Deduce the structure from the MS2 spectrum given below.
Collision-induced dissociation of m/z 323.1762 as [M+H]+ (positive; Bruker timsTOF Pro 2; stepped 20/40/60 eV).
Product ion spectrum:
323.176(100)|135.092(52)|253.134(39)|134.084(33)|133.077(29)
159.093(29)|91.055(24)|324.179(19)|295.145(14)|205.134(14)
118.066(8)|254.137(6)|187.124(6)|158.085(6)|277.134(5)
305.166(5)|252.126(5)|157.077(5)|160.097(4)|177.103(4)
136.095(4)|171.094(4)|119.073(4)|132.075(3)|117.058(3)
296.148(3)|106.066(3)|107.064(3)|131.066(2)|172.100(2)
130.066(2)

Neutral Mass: 322.1681
Precursor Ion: C20H23N2O2+
Fragments: 253.134 C16H17N2O+; 159.093 C10H11N2+; 135.092 C8H11N2+; 134.084 C8H10N2+; 133.077 C8H9N2+
Diagnostic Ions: 91.055 = benzyl/tropylium
Formula: C20H22N2O2
Rdbe: 11
Groups: amide, aniline nitrogen, benzene ring
Smiles: O=C(Cc1ccccc1)N1CCc2ccc(NC3CCOC3)cc21
